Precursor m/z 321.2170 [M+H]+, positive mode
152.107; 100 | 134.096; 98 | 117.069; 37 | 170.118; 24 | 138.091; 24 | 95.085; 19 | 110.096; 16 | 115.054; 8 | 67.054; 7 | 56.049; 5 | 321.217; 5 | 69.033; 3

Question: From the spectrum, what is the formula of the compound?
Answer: C18H28N2O3
Question: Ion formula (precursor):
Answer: C18H29N2O3+
Question: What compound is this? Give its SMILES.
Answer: COC(C1CCCN1)C(C)C(=O)NC(C)C(O)c1ccccc1
Question: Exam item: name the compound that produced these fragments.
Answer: Dap-NE
Question: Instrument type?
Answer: Orbitrap ID-X
Question: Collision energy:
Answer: NCE 15/20/60 merged
